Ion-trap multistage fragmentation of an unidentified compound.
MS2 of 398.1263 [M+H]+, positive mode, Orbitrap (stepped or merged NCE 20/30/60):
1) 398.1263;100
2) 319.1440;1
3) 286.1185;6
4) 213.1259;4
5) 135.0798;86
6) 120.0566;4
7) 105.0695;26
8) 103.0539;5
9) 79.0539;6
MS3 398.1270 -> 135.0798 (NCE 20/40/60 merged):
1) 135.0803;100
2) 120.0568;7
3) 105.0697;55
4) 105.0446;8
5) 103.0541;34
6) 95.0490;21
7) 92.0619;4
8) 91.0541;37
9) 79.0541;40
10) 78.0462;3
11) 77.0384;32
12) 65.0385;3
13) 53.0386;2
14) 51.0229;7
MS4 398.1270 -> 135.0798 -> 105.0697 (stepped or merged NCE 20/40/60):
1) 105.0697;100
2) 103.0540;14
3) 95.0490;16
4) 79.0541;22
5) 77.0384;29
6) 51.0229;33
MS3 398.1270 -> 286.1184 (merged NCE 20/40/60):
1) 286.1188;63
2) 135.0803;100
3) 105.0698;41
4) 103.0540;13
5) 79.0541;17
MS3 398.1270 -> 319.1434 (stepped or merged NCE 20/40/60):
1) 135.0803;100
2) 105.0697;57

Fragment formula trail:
C21H21ClN3O3+ -(C12H10ClN3O2)-> C9H11O+ -(CH2O)-> C8H9+
C21H21ClN3O3+ -(C6H5Cl)-> C15H16N3O3+
C21H21ClN3O3+ -(CH2ClNO)-> C20H19N2O2+
Question: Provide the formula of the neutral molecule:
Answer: C21H20ClN3O3
Question: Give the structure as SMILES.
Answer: N1C(=O)NC2=C(C(=O)N(CCc3ccc(OC)cc3)C2)C1c1ccccc1Cl
